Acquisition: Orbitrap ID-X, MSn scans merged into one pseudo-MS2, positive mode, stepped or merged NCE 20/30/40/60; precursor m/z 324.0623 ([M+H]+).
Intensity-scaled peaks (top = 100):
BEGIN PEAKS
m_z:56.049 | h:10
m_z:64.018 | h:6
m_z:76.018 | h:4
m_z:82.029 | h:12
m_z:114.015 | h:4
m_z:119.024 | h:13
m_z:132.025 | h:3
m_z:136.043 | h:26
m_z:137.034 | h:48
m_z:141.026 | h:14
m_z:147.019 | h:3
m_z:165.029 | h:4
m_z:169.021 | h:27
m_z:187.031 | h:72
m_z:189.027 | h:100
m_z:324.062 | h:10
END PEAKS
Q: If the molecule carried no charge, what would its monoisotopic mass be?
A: 323.0551
Q: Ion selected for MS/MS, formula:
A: C11H13F3N3O3S+
Q: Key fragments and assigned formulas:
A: 189.027 C7H4F3N2O+, 169.021 C7H3F2N2O+, 141.026 C6H3F2N2+, 136.043 C4H10NO2S+, 119.024 C6H3N2O+
Q: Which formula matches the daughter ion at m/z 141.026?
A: C6H3F2N2+
Q: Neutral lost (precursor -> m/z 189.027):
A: C4H9NO2S
Q: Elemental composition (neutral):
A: C11H12F3N3O3S
Q: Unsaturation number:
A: 6
Q: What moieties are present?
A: sulfone, urea, pyridine, trifluoromethyl
Q: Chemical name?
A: 1,1-dioxo-N-[6-(trifluoromethyl)pyridin-3-yl]-1lambda6-thiomorpholine-4-carboxamide
Q: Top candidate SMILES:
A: O=S1(=O)CCN(C(=O)Nc2ccc(C(F)(F)F)nc2)CC1
